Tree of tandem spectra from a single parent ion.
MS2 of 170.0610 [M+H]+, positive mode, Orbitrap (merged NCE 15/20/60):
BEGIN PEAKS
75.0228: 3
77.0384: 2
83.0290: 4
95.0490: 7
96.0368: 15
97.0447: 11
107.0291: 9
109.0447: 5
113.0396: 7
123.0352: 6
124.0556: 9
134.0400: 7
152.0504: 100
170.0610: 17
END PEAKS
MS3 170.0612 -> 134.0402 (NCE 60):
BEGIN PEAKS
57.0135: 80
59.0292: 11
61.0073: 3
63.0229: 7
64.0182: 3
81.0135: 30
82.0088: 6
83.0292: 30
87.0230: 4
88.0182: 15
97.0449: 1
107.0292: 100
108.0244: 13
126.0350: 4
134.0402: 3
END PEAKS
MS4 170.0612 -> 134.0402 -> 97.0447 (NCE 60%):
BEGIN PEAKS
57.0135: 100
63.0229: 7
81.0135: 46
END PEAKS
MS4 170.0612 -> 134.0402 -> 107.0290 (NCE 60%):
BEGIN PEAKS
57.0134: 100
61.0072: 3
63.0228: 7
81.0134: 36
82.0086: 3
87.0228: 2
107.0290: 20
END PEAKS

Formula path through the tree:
C8H9FNO2+ -(H4O2)-> C8H5FN+ -(CHN)-> C7H4F+
State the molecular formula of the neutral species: C8H8FNO2
What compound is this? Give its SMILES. CNc1ccc(F)cc1C(=O)O
